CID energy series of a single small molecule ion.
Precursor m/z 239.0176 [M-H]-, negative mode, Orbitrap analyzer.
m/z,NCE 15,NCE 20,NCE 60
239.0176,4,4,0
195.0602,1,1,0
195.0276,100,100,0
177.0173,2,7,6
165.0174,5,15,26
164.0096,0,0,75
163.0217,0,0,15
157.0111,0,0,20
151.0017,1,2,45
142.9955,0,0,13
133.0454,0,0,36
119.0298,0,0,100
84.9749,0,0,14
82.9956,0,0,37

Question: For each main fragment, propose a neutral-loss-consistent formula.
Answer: 195.0276 C10H8FOS-; 165.0174 C9H6FS-; 164.0096 C9H5FS-; 163.0217 C9H7OS-; 157.0111 C10H5S-; 151.0017 C8H4FS-; 142.9955 C9H3S-
Question: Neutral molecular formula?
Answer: C11H9FO3S
Question: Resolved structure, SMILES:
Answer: COCc1c(C(=O)O)sc2cccc(F)c12
